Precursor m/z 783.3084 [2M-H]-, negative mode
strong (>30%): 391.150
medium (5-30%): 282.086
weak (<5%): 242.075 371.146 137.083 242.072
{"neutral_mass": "392.1572", "formula": "C18H19F3N6O", "groups": "tertiary amine, benzene ring, pyrrolidine, trifluoromethyl", "smiles": "CCc1nc(CN2CCC(c3nc(-c4ccccc4)no3)(C(F)(F)F)C2)n[nH]1", "instrument": "Bruker timsTOF Pro 2", "collision_energy": "stepped 20/40/60 eV", "ccs": "262.2"}
